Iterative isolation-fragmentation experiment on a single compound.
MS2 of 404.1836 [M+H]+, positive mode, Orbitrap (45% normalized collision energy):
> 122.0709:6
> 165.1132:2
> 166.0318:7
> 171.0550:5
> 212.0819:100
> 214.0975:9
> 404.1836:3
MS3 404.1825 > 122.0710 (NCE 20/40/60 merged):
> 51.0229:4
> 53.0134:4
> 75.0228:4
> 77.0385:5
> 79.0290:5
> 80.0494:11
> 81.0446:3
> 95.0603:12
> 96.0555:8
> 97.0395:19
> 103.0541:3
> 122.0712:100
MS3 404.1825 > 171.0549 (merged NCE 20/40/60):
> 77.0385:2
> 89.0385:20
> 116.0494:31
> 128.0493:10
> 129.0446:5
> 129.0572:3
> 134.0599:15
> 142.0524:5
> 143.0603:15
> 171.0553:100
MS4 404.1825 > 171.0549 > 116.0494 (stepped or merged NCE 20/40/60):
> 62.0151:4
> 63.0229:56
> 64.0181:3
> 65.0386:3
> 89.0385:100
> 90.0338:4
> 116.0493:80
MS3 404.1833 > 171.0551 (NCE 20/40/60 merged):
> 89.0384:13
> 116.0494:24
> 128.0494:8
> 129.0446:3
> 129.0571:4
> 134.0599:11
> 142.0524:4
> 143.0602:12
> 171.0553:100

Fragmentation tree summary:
C21H22N7O2+ -(C15H14N4O2)-> C6H8N3+
C21H22N7O2+ -(C11H15N5O)-> C10H7N2O+ -(C2HNO)-> C8H6N+
1. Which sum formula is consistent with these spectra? C21H21N7O2
2. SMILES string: Cc1nnc(-c2ccc3ccn(CC(=O)N4CCN(c5ncccn5)CC4)c3c2)o1
3. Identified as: 2-[6-(5-METHYL-1,3,4-OXADIAZOL-2-YL)-1H-INDOL-1-YL]-1-[4-(PYRIMIDIN-2-YL)PIPERAZIN-1-YL]ETHAN-1-ONE
